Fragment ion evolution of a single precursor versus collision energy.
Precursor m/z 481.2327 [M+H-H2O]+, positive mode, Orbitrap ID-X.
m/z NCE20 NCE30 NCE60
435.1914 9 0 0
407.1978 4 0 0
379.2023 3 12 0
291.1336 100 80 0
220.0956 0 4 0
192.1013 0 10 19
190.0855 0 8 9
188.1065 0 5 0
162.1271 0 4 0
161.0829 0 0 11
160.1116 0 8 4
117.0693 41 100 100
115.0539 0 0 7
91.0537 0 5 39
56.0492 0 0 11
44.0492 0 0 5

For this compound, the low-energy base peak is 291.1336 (C15H19N2O4+) and the high-energy base peak is 117.0693 (C9H9+).
formula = C27H34N2O7
class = Carboxylic acids and derivatives / Amino acids, peptides, and analogues
smiles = CCOC(=O)C(CCc1ccccc1)NC(C)C(=O)N1Cc2cc(OC)c(OC)cc2CC1C(=O)O
name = Moexipril
